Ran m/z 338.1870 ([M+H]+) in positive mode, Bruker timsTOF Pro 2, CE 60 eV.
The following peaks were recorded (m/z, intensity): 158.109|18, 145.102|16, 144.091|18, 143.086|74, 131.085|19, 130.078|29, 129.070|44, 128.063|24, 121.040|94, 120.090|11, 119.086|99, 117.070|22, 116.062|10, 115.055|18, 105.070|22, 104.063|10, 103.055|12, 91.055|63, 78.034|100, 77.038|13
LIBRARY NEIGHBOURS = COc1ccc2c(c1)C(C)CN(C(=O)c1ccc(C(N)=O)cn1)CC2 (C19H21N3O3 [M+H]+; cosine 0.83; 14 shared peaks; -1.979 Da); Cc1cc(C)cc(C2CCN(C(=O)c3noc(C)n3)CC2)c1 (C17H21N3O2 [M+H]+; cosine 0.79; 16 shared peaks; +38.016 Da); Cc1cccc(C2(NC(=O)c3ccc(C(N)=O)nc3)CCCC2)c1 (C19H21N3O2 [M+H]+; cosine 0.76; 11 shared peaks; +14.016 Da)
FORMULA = C20H23N3O2
DIAGNOSTIC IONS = 91.055 = benzyl/tropylium
SMILES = Cc1cccc(C2CCCCN2C(=O)c2ccc(C(N)=O)cn2)c1C
